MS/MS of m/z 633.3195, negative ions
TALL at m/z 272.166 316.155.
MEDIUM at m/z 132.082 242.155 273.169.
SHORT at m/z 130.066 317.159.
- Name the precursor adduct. [2M-H]-
- Monoisotopic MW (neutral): 317.1627
- Neutral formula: C18H23NO4
- Annotated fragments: 316.155 C18H22NO4-, 272.166 C17H22NO2-, 132.082 C9H10N-
- List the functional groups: carboxylic acid; amide; benzene ring
- Tentative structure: CCC1OCCCC1C(=O)N1CCc2c(cccc2C(=O)O)C1
- Chemical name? 2-(2-ethyloxane-3-carbonyl)-1,2,3,4-tetrahydroisoquinoline-5-carboxylic acid
- Which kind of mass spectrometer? Bruker timsTOF Pro 2
- CE: 60 eV
- CCS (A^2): 244.7
